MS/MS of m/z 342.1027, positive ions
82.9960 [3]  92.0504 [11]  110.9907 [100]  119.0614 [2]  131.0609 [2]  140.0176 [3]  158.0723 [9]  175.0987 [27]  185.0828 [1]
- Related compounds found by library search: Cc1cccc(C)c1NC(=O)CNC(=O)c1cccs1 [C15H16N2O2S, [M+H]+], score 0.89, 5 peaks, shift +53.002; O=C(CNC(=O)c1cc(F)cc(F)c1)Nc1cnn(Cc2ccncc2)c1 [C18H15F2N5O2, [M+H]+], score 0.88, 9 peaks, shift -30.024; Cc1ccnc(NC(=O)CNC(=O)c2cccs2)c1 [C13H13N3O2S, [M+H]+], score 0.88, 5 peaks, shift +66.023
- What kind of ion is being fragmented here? [M+H]+
- Neutral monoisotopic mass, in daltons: 341.0946
- Which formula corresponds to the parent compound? C16H15N5O2S
- Assign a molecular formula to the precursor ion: C16H16N5O2S+
- What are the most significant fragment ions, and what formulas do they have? 175.0987 C9H11N4+; 110.9907 C5H3OS+; 92.0504 C6H6N+
- Name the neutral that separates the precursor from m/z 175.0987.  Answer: C7H5NO2S
- What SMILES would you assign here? c1cc(C(=O)NCC(=O)Nc2cnn(Cc3ccccn3)c2)cs1
- Identify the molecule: N-{1-[(pyridin-2-yl)methyl]-1H-pyrazol-4-yl}-2-[(thiophen-3-yl)formamido]acetamide
- Instrument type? Bruker timsTOF Pro 2
- Collision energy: 40 eV
- Collision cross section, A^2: 185.6
